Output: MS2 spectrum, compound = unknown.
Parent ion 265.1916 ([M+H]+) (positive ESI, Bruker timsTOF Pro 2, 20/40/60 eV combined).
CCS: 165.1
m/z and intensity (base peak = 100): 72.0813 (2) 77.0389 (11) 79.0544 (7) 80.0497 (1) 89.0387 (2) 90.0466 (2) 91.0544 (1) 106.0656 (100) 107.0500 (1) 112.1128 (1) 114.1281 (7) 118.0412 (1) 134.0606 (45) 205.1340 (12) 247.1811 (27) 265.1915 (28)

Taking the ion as [M+H]+, the neutral mass is 265.1916 - 1.0073 = 264.1843 Da.
Note: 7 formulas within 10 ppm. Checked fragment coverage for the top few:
C8H24N8S -0.5 ppm, 5%
C15H24N2O2 +2.1 ppm, 100%
C10H25ClN6 +5.3 ppm, 31%
C8H21FN8O +7.9 ppm, 11%
The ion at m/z 247.1811 discriminates the candidates: C15H24N2O2 gives C15H23N2O+, while C10H25ClN6 offers no subformula.
C15H24N2O2 (+2.1 ppm, RDBE 5) gives the best fit to the product ions.
Fragment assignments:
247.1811 C15H23N2O+, loss of water (H2O)
205.1340 C12H17N2O+, loss of C3H8O
134.0606 C8H8NO+, loss of C7H17NO
114.1281 C7H16N+, loss of C8H9NO2
106.0656 C7H8N+, loss of C8H17NO2
79.0544 C6H7+, loss of C9H18N2O2
77.0389 C6H5+, loss of C9H20N2O2; phenyl
Product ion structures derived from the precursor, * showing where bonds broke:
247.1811 *C(C)(C)CN(Cc1ccc(C(N)=O)cc1)C(C)C
205.1340 *CN(Cc1ccc(C(N)=O)cc1)C(C)C
134.0606 *Cc1ccc(C(N)=O)cc1
114.1281 *N(CC(*)(C)C)C(C)C
Record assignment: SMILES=CC(C)N(Cc1ccc(C(N)=O)cc1)CC(C)(C)O; formula=C15H24N2O2
